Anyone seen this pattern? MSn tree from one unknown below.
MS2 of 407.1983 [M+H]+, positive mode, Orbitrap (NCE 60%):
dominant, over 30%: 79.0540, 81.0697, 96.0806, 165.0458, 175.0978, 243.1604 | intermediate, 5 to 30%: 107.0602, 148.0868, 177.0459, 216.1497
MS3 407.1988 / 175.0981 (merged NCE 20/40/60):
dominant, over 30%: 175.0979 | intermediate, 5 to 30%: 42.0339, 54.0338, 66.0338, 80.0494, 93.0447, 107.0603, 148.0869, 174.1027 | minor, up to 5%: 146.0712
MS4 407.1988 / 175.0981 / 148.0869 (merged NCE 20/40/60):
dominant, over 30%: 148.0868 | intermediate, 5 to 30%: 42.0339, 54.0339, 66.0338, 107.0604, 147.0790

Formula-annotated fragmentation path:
C22H24FN6O+, minus C13H13FN2O gives C9H11N4+, minus CHN gives C8H10N3+
Based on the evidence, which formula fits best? C22H23FN6O
Predicted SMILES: Cc1cc(N2CCC(Cn3cnc4cc(F)ccc4c3=O)CC2)n2nc(C)cc2n1
